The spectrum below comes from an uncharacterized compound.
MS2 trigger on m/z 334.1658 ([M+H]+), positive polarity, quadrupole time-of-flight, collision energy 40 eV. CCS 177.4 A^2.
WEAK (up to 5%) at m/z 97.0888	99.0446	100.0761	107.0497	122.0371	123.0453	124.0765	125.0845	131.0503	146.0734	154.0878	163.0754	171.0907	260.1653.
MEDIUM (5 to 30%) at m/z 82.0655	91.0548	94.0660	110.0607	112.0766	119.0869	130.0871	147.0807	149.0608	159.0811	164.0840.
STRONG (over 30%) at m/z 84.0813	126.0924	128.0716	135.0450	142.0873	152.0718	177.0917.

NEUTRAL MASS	333.1576
PRECURSOR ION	C18H24NO5+
FRAGMENTS	177.0917 C11H13O2+; 152.0718 C8H10NO2+; 142.0873 C7H12NO2+; 135.0450 C8H7O2+; 128.0716 C6H10NO2+; 126.0924 C7H12NO+; 112.0766 C6H10NO+; 84.0813 C5H10N+
FORMULA	C18H23NO5
GROUPS	carboxylic acid, amide, benzene ring, piperidine
SMILES	CC1(C)Cc2cccc(OCC(=O)N3CCCC(C(=O)O)C3)c2O1
